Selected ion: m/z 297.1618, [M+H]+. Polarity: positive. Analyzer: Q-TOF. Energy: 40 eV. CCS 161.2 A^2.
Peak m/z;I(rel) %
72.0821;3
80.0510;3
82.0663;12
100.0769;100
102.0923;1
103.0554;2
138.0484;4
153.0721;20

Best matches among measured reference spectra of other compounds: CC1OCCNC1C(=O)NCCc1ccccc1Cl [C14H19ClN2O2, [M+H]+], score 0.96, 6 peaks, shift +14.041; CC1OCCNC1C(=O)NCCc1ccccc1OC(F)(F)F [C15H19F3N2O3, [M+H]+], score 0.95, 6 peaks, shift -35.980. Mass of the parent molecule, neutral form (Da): 296.1536. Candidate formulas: C12H22F2N2O4 (-0.8 ppm), C10H25ClN6S (-1.6 ppm), C13H26FO4P (-2.5 ppm), C15H21FN2O3 (+3.0 ppm), C9H22FN6O2P (+6.5 ppm); 25 CHNOPSFCl formulas within 10 ppm. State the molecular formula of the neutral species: C15H21FN2O3. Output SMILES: COc1ccc(CCNC(=O)C2NCCOC2C)cc1F.
